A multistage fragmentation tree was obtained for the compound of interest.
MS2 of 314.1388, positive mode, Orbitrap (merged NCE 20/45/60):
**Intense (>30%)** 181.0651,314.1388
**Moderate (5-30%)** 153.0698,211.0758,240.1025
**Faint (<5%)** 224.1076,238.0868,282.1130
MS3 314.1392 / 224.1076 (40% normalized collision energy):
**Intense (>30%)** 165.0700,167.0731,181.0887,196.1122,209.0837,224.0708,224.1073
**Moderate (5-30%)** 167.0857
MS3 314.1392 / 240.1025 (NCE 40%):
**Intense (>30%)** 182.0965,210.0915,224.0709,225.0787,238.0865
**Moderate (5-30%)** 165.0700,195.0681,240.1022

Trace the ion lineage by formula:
C18H20NO4+, minus C3H6O3 gives C15H14NO+
C18H20NO4+, minus C3H6O2 gives C15H14NO2+
adduct	[M+H-H2O]+
formula	C18H21NO5
class	Amaryllidaceae alkaloids / Tazettine-type amaryllidaceae alkaloids
smiles	COC1C=CC23c4cc5c(cc4COC2(O)CN(C)C3C1)OCO5
name	Tazettine
